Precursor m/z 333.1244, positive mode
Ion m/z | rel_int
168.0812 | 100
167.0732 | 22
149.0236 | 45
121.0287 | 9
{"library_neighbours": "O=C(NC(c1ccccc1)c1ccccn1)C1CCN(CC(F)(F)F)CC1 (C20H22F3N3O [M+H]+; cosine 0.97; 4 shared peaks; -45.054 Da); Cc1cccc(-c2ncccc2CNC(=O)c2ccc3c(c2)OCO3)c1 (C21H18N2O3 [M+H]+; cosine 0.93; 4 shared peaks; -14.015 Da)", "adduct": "[M+H]+", "neutral_mass": "332.1161", "formula": "C20H16N2O3", "precursor_ion": "C20H17N2O3+", "fragments": "168.0812 C12H10N+, 167.0732 C12H9N+, 149.0236 C8H5O3+, 121.0287 C7H5O2+", "smiles": "O=C(NC(c1ccccc1)c1ccccn1)c1ccc2c(c1)OCO2", "instrument": "Bruker timsTOF Pro 2", "collision_energy": "40 eV", "ccs": "181.6"}
